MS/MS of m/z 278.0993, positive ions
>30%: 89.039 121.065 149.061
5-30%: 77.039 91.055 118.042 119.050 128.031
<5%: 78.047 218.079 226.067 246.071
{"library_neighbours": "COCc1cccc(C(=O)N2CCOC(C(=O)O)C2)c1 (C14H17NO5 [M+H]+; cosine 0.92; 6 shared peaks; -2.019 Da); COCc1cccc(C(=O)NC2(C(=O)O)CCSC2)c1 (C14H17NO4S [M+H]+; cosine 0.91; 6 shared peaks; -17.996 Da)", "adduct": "[M+H]+", "candidate_formulas": "C10H16F5NS (-1.2 ppm), C15H13F2NO2 (+2.1 ppm), C9H15N3O7 (+3.7 ppm), C15H16FNOS (-5.9 ppm), C12H20ClNO2S (+6.1 ppm); 25 CHNOPSFCl formulas within 10 ppm", "formula": "C15H13F2NO2", "precursor_ion": "C15H14F2NO2+", "groups": "amide, methoxy, benzene ring, aryl fluoride", "smiles": "COCc1cccc(C(=O)Nc2ccc(F)c(F)c2)c1", "instrument": "Bruker timsTOF Pro 2", "collision_energy": "40 eV"}
